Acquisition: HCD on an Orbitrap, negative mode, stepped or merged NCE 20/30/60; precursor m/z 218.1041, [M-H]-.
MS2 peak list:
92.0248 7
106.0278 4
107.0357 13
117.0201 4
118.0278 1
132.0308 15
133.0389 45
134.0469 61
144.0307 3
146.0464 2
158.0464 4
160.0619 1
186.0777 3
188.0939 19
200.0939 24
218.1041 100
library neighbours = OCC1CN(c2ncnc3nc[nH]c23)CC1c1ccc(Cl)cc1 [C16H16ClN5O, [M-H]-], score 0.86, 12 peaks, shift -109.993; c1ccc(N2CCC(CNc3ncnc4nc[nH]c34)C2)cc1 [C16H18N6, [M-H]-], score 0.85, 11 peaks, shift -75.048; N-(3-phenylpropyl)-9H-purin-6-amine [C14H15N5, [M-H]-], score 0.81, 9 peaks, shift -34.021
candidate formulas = C10H21NS2 (-0.8 ppm), C10H13N5O (-2.9 ppm), C5H13F4N5 (+3.0 ppm), C9H17NO5 (+3.2 ppm)
formula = C10H13N5O
rdbe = 7
class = Imidazopyrimidines
np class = Alkaloids / Pseudoalkaloids / Purine alkaloids
smiles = CC(=CCNc1ncnc2nc[nH]c12)CO
name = trans-Zeatin
